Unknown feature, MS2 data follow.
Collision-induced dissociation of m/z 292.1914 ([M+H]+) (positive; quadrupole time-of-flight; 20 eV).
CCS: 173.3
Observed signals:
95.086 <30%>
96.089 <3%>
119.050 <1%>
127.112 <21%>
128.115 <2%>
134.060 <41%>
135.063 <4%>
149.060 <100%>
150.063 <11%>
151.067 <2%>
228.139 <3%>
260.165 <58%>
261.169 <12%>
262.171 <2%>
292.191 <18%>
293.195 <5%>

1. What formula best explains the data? C17H25NO3
2. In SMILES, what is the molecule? COCc1ccccc1C(=O)NC1CC(C)(OC)C1(C)C
